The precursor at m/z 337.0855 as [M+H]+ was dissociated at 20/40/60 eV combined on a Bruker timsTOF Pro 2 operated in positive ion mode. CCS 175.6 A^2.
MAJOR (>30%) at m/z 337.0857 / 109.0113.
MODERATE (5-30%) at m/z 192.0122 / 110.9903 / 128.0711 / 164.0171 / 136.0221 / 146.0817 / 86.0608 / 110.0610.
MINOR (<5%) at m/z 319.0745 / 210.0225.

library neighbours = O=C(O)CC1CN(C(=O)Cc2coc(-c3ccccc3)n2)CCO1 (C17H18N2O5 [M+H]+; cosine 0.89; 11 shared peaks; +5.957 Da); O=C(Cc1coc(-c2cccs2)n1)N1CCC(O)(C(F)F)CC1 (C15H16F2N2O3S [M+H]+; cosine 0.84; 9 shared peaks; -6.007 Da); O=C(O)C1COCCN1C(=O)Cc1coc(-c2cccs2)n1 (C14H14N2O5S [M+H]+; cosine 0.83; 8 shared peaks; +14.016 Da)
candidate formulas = C10H15Cl2FN8 (+0.4 ppm), C15H16N2O5S (+0.7 ppm), C12H17FN2O6S (-2.7 ppm), C11H16N2O10 (-6.8 ppm), C24H10F2 (+9.4 ppm); 103 CHNOPSFCl formulas within 10 ppm
formula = C15H16N2O5S
smiles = O=C(O)CC1CN(C(=O)Cc2coc(-c3cccs3)n2)CCO1
name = 2-(4-{2-[2-(thiophen-2-yl)-1,3-oxazol-4-yl]acetyl}morpholin-2-yl)acetic acid
